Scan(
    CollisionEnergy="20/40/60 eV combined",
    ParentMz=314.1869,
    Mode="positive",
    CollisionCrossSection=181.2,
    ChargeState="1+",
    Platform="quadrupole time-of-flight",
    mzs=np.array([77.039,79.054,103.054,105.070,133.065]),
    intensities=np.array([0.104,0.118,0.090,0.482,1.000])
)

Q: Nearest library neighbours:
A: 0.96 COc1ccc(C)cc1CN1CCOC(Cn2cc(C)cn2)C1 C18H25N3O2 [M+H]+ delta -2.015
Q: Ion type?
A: [M+H]+
Q: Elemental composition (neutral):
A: C18H23N3O2
Q: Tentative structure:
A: Cc1cc(C)cc(C(=O)NC(c2nc(C3CC3)no2)C(C)C)c1
